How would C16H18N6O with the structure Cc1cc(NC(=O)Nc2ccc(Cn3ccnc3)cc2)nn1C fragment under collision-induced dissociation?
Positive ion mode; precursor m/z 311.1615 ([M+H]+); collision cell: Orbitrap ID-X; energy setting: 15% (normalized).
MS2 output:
106.065;49 [C7H8N+] 138.066;14 [C6H8N3O+] 243.124;100 [C13H15N4O+]
